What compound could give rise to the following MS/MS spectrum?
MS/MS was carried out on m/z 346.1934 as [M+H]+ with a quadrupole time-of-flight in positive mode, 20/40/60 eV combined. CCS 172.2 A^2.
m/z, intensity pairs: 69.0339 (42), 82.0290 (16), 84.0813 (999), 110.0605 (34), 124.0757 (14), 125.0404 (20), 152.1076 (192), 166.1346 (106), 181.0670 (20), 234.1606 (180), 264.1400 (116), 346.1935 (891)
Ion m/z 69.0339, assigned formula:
C4H5O+
Notable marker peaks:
84.0813 = tetrahydropyridinium (piperidine type)
Provide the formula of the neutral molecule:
C19H24FN3O2
Ring/double-bond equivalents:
9
Substructure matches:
amide, benzene ring, piperidine, pyrazole, aryl fluoride
Give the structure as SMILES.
Cc1cnn(C2CCCN(C(=O)CCCOc3cccc(F)c3)C2)c1
